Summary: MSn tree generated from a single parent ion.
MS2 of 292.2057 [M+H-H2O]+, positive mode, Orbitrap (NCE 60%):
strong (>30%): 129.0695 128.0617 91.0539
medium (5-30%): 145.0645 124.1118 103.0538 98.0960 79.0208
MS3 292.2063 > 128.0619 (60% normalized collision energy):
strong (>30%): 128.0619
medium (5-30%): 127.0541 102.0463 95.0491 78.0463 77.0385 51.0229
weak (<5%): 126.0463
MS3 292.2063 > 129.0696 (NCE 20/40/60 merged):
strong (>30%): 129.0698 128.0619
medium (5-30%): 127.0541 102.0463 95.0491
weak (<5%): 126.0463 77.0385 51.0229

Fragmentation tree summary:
C21H26N+ -(C11H18N)-> C10H8+
C21H26N+ -(C11H17N)-> C10H9+
- Give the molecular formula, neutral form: C21H27NO
- Structural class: Diphenylmethanes
- Annotation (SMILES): C1CCN(CCCC(O)(c2ccccc2)c2ccccc2)CC1
- Putative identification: Diphenidol
